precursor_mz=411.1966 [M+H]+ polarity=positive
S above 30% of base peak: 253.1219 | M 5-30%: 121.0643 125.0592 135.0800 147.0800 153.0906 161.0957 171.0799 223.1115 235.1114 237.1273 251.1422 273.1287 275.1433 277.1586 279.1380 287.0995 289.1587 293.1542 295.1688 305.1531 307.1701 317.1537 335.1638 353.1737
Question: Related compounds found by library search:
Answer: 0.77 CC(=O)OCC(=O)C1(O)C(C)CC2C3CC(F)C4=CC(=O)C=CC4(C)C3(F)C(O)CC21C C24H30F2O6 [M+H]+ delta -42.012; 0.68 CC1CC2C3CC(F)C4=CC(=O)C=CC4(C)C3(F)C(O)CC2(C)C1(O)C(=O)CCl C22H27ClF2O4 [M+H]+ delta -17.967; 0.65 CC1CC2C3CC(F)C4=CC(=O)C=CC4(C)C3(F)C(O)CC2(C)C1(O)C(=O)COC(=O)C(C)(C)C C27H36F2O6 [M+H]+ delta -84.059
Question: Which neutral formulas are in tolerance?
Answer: C17H29ClF2N4O3 (-0.7 ppm), C19H28FN4O3P (+2.5 ppm), C22H28F2O5 (-2.8 ppm), C26H23FN4 (-3.3 ppm); 56 CHNOPSFCl formulas within 5 ppm
Question: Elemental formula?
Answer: C22H28F2O5
Question: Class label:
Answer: Hydroxysteroids
Question: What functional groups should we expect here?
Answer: ketone, alcohol, steroid-type tetracycle
Question: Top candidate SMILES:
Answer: CC1CC2C3CC(F)C4=CC(=O)C=CC4(C)C3(F)C(O)CC2(C)C1(O)C(=O)CO
Question: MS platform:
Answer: Orbitrap ID-X
Question: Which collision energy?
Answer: NCE 20
